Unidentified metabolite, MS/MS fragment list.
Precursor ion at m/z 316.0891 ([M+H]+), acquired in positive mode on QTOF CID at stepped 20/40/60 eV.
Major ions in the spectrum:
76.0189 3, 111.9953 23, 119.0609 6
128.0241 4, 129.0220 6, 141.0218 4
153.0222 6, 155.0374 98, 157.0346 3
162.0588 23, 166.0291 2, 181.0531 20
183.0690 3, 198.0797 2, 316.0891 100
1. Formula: C13H18ClN3O2S
2. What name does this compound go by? 3-[4-(5-chloropyridin-2-yl)piperazin-1-yl]-1lambda6-thiolane-1,1-dione
3. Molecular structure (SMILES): O=S1(=O)CCC(N2CCN(c3ccc(Cl)cn3)CC2)C1
